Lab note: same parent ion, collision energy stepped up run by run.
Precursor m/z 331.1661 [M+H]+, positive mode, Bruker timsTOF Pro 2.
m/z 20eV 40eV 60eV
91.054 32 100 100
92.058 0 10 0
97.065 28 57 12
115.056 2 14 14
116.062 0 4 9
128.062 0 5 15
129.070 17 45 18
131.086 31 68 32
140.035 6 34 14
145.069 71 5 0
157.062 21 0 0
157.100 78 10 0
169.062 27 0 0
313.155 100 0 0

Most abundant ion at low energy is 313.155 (C18H21N2O3+); at high energy it is 91.054 (C7H7+).
Formula: C18H22N2O4
Smiles: C(OC)c1cc(C(=O)N2CCCC2(CO)Cc2ccccc2)no1
